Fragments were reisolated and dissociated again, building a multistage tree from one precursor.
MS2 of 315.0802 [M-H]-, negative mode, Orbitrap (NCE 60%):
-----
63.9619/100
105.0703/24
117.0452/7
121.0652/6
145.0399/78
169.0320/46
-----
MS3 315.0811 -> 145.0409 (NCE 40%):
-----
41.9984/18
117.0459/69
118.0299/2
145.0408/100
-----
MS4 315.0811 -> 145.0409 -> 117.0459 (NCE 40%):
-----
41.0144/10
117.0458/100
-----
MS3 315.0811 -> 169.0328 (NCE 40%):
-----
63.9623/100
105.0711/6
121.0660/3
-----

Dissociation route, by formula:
C16H15N2O3S- -(C8H10O2S)-> C8H5N2O- -(CO)-> C7H5N2-
C16H15N2O3S- -(C8H6N2O)-> C8H9O2S-
Q: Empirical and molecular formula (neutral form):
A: C16H16N2O3S
Q: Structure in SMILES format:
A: Cc1ccc(S(=O)(=O)N2CC(=O)Nc3ccccc32)cc1C
